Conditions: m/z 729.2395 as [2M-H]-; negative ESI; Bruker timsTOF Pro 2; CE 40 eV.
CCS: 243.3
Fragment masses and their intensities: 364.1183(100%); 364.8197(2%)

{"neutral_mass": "365.1239", "formula": "C19H18F3NO3"}
